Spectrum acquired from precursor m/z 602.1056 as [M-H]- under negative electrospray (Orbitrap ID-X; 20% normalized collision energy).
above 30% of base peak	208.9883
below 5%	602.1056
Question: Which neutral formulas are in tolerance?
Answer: C16H28F2N3O17P (+0.7 ppm), C33H19ClF5N3O (-1.3 ppm), C17H27ClF4N5O10P (+1.4 ppm), C27H23F6NO6S (-3.6 ppm); 433 CHNOPSFCl formulas within 5 ppm
Question: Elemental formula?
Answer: C27H23F6NO6S
Question: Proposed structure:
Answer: CC(C)(CC1CN(S(=O)(=O)c2cccc(C(F)(F)F)c2)c2cc(-c3cc(F)cc(OC(F)F)c3)ccc2O1)C(=O)O
Question: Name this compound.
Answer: Cintirorgon
